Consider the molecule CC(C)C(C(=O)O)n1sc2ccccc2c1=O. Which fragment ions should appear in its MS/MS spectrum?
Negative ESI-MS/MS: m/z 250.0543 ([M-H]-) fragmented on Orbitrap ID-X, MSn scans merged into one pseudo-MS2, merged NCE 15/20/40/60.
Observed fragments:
41.998  3 = CNO-; 108.004  8; 109.011  72; 137.006  2; 150.002  3 = C7H4NOS-
206.064  100 = C11H12NOS-; 250.054  4 = C12H12NO3S-
